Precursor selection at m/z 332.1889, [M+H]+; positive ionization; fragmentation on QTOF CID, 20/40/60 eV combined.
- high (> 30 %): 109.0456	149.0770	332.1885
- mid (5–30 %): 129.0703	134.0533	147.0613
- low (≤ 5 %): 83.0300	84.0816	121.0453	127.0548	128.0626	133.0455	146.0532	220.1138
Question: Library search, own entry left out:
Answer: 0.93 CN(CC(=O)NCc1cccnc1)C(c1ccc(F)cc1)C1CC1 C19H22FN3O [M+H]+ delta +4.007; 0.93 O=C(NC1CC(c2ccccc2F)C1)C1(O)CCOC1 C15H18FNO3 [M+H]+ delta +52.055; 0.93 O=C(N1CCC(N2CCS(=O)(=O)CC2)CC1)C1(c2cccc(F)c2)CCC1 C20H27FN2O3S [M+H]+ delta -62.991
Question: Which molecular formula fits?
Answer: C17H22FN5O
Question: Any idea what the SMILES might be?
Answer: CC(C)c1nnnn1CC(=O)N(C)C(c1ccc(F)cc1)C1CC1
